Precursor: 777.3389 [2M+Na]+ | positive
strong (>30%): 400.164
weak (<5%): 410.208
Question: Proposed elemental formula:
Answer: C22H23N3O3
Question: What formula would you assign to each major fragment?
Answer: 400.164 C22H23N3NaO3+
Question: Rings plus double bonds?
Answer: 13
Question: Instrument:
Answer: Bruker timsTOF Pro 2
Question: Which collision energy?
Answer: 40 eV
Question: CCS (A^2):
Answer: 274.7
